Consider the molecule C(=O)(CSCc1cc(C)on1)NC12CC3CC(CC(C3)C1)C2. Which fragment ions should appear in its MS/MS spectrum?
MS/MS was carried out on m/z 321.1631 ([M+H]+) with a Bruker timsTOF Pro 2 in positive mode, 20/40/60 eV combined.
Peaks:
# 30-100%
135.1174 [C10H15+]
# 5-30%
321.1638 [C17H25N2O2S+],93.0703 [C7H9+],107.0861 [C8H11+],79.0547 [C6H7+]
# 0-5%
77.0390,91.0545,81.0704 [C6H9+]
Ion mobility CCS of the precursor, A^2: 180.4
